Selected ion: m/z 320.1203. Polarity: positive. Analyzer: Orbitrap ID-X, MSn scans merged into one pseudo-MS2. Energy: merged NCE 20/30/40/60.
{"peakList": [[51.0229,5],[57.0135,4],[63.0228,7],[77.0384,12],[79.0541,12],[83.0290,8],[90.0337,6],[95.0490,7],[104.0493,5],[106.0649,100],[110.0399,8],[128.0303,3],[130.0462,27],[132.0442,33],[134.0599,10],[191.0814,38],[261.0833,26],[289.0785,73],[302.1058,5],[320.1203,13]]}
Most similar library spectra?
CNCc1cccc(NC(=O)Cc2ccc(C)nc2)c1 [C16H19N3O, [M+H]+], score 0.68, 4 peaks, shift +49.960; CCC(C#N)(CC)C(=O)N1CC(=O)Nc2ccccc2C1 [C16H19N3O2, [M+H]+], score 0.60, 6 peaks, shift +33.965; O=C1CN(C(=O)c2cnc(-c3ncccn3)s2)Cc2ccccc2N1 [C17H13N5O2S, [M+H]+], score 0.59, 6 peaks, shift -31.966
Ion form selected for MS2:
[M+H]+
Formulas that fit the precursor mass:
C16H15F2N3O2 (-0.7 ppm), C7H17F3N7O2P (-1.0 ppm), C11H21N5O2S2 (-2.0 ppm), C11H13N9O3 (-3.5 ppm), C19H17N3S (-4.1 ppm); 28 CHNOPSFCl formulas within 5 ppm
Molecular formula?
C16H15F2N3O2
Assign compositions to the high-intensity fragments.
289.0785 C15H11F2N2O2+, 261.0833 C14H11F2N2O+, 191.0814 C10H11N2O2+, 132.0442 C8H6NO+, 130.0462 C6H6F2N+, 106.0649 C7H8N+, 79.0541 C6H7+, 77.0384 C6H5+
Number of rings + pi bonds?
10
Which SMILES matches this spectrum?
c1cc(F)c(NC(=O)Nc2ccc(CC(=O)NC)cc2)c(F)c1
